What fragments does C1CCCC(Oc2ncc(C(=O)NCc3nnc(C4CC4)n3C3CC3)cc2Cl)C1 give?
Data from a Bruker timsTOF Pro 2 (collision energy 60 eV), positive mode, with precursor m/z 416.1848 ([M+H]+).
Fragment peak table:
Ion m/z  Height  Annotation
68.0500  6
72.9846  11
93.0451  5  C5H5N2+
110.0719  10  C5H8N3+
122.0717  23  C6H8N3+
127.9900  30  C5H3ClNO+
134.0718  6  C7H8N3+
137.0825  13  C6H9N4+
150.1028  17  C8H12N3+
155.9850  100  C6H3ClNO2+
162.1029  35  C9H12N3+
179.1296  17  C9H15N4+
CCS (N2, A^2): 215.5
